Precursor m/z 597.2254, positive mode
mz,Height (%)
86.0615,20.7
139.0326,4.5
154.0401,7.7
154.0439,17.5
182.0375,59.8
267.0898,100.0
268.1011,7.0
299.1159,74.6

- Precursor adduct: [2M+H]+
- What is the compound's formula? C14H19ClN2O3
- Main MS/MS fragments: 299.1159 C14H20ClN2O3+; 267.0898 C13H16ClN2O2+; 182.0375 C9H9ClNO+; 139.0326 C8H8Cl+; 86.0615 C4H8NO+
- Functional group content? amide, methoxy, secondary amine, benzene ring, morpholine, aryl chloride
- Putative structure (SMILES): O1CCNC(C(=O)NCC(OC)c2ccccc2Cl)C1
- Instrument: Bruker timsTOF Pro 2
- Energy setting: 40 eV
- CCS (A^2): 233.9
